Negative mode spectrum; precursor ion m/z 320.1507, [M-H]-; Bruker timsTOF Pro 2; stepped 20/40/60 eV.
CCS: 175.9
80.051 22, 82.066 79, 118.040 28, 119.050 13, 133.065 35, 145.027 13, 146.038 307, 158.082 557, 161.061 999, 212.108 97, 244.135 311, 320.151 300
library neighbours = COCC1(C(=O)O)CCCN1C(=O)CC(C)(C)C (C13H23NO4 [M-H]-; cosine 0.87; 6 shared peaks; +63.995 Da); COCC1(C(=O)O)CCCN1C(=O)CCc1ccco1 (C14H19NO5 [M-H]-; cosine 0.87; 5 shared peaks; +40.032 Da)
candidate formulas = C17H23NO5 (+1.1 ppm), C11H24N5O4P (+4.3 ppm), C14H27NO5S (-9.4 ppm), C13H19N7O3 (+9.5 ppm); 27 CHNOPSFCl formulas within 10 ppm
formula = C17H23NO5
fragments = 244.135 C15H18NO2-; 161.061 C10H9O2-; 158.082 C7H12NO3-
smiles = COCC1(C(=O)O)CCCN1C(=O)CCc1ccccc1OC
